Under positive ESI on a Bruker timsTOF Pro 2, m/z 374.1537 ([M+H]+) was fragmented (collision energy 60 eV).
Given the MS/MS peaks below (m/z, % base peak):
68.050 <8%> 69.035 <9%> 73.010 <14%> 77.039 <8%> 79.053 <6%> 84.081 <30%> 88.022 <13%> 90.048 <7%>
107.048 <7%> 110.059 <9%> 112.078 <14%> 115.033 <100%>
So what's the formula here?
C19H23N3O3S
Detected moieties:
amide, benzene ring, piperidine, thiazole
Identify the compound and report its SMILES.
Cc1cnc(NC(=O)C2CCN(C(=O)CCOc3ccccc3)CC2)s1
